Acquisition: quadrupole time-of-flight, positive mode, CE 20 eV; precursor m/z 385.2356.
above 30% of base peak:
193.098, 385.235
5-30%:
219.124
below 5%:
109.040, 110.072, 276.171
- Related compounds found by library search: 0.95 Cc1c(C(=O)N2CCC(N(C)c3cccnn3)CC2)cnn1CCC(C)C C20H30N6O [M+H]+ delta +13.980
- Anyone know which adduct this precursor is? [M+H]+
- Formula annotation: C20H28N6O2
- Precursor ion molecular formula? C20H29N6O2+
- Can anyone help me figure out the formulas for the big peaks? 219.124 C11H15N4O+; 193.098 C10H13N2O2+
- From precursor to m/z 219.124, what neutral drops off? C9H14N2O
- Report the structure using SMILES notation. Cc1c(C(=O)N2CCC(N(C)c3cccnn3)CC2)cnn1C1CCOCC1
